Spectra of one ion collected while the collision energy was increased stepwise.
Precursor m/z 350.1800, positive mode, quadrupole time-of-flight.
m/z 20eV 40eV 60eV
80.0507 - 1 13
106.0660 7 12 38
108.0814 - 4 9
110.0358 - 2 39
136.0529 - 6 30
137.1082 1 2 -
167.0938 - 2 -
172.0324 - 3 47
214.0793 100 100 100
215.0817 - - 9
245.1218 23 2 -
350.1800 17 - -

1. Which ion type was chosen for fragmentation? [M+H]+
2. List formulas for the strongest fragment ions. 245.1218 C10H15F2N4O+, 214.0793 C9H10F2N3O+, 172.0324 C6H4F2N3O+, 110.0358 C4H4N3O+
3. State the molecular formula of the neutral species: C17H21F2N5O
4. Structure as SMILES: N1c2c(C(=O)N(C)C(C)c3cccnc3)cnn2C(C(F)F)CC1C
